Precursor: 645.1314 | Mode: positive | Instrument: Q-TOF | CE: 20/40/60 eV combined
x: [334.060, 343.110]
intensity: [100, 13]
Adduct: [2M+Na]+
Formula: C16H10FN3O3
Fragments: 334.060 C16H10FN3NaO3+
